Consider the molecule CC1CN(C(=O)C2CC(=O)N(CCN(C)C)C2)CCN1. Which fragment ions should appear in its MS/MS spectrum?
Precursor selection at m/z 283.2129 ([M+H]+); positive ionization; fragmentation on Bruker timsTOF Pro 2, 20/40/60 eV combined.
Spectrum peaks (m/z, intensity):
ABUNDANT, >30%: 283.214 [C14H27N4O2+], 238.156 [C12H20N3O2+], 110.060 [C6H8NO+]
LESS ABUNDANT, 5-30%: 82.065 [C5H8N+]
LOW ABUNDANCE, <5%: 209.130 [C11H17N2O2+], 113.108 [C6H13N2+], 101.107 [C5H13N2+], 72.081 [C4H10N+]
